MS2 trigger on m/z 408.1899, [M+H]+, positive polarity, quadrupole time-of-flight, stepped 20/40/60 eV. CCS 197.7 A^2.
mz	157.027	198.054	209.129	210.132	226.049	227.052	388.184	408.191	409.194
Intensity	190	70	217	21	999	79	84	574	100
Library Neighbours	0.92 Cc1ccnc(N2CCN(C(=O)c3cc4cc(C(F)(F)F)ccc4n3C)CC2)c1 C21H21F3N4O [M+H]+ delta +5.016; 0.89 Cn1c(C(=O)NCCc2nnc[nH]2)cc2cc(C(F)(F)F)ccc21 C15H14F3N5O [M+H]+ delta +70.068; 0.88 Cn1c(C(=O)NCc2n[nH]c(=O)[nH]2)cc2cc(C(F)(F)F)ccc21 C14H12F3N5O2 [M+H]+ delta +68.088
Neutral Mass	407.1821
Formula	C21H24F3N3O2
Neutral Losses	FH (hydrogen fluoride) to 388.184
Smiles	Cn1c(C(=O)N2CCCC(N3CCCCC3=O)C2)cc2cc(C(F)(F)F)ccc21
